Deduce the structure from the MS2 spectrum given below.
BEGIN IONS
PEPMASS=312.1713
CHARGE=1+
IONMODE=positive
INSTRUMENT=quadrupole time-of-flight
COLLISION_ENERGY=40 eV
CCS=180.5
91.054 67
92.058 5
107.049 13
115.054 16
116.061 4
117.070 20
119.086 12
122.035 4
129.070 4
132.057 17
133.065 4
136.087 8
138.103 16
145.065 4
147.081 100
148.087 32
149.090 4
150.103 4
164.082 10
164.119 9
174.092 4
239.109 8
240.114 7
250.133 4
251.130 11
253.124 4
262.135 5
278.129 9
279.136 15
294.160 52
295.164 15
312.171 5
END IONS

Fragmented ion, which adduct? [M+H]+
State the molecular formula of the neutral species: C18H21N3O2
Name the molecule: 1-(3-methoxyphenyl)-N-{4H,5H,6H,7H-pyrazolo[1,5-a]pyridin-2-yl}cyclopropane-1-carboxamide
Structure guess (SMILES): c1(NC(=O)C2(c3cccc(OC)c3)CC2)cc2n(n1)CCCC2
